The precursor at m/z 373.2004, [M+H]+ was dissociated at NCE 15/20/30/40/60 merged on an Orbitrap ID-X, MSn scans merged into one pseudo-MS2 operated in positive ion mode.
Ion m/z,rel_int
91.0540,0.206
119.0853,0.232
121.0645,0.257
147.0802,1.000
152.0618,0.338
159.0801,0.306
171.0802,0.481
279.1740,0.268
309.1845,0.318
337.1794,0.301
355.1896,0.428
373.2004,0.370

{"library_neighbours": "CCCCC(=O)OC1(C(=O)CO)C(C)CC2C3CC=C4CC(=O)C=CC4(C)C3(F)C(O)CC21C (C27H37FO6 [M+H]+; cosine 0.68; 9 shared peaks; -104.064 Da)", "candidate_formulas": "C12H26F2N6O5 (-0.4 ppm), C22H28O5 (-1.5 ppm), C13H22F2N10O (-4.0 ppm), C16H33ClO7 (+4.4 ppm), C15H33O8P (+4.9 ppm); 31 CHNOPSFCl formulas within 5 ppm", "formula": "C22H28O5", "fragments": "355.1896 C22H27O4+; 337.1794 C22H25O3+; 309.1845 C21H25O2+; 279.1740 C20H23O+; 171.0802 C12H11O+; 159.0801 C11H11O+; 152.0618 C12H8+; 147.0802 C10H11O+", "neutral_losses": "H2O (water) to 355.1896, H4O2 (two waters) to 337.1794", "rdbe": "9", "groups": "ketone; alcohol; steroid-type tetracycle", "smiles": "C1(=O)C=CC2(C)C(=C1)CCC1C2C(=O)CC2(C)C1CC(C)C2(O)C(=O)CO", "name": "meprednisone"}
